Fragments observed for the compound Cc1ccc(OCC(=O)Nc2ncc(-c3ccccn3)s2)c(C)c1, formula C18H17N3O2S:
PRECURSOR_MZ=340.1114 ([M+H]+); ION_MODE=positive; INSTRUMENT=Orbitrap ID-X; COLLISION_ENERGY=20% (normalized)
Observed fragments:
- Abundant (>30%): 340.111 [C18H18N3O2S+] 178.043 [C8H8N3S+] 219.046 177.036 [C8H7N3S+]
- Less abundant (5-30%): 218.038 [C10H8N3OS+] 190.043 [C9H8N3S+] 135.080 [C9H11O+]
- Low abundance (<5%): 176.040 163.075 [C10H11O2+] 322.101 [C18H16N3OS+] 220.054 [C10H10N3OS+]
